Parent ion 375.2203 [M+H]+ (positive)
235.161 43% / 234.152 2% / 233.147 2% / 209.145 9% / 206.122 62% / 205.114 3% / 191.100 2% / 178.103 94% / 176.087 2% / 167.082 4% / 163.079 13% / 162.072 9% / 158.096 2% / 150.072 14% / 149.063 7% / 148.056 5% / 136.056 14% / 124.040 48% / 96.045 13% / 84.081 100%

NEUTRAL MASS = 374.2118
CANDIDATE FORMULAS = C15H30F4N4S (+0.8 ppm), C20H27FN4O2 (+3.3 ppm), C20H35FOS2 (+4.5 ppm), C25H27FN2 (-7.5 ppm); 52 CHNOPSFCl formulas within 10 ppm
FORMULA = C20H27FN4O2
FRAGMENTS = 206.122 C12H15FN2+; 178.103 C11H13FN+; 84.081 C5H10N+
GROUPS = amide, tertiary amine, aniline nitrogen, benzene ring, piperazine, aryl fluoride
SMILES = CCN1CCN(c2ccc(F)cc2C(C)NC(=O)c2oc(C)nc2C)CC1
INSTRUMENT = Bruker timsTOF Pro 2
COLLISION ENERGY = 40 eV
CCS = 189.9
